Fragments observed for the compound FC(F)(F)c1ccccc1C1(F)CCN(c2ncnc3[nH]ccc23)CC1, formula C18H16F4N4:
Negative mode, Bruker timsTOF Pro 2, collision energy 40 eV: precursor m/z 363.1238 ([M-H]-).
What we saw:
<Mz>132.043 133.054 145.052 183.067 246.088 283.094 283.097 343.118 363.123</Mz>
<height>0.18 0.03 1.00 0.04 0.03 0.03 0.03 0.53 0.03</height>
<ion>"" "C6H5N4-" "C7H5N4-" "C10H7N4-" "" "" "" "C18H14F3N4-" "C18H15F4N4-"</ion>
Ion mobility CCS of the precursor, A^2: 180.7
